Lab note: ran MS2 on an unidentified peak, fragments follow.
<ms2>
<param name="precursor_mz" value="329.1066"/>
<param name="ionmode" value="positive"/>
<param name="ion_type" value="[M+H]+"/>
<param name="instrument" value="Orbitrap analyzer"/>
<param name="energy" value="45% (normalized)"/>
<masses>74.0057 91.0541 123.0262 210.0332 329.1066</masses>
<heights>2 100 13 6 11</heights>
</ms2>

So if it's [M+H]+, the molecule itself is 329.1066 - 1.0073 = 328.0993 Da.
Formula: C16H16N4O2S, -0.2 ppm, RDBE 11 (one of 34 candidates at 5 ppm).
Product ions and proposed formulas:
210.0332 C8H8N3O2S+, loss of C8H9N
91.0541 C7H7+, loss of C9H10N4O2S; benzyl/tropylium
All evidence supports C16H16N4O2S with the connectivity Cc1nsc(N2CC3C(=O)N(Cc4ccccc4)C(=O)C3C2)n1.
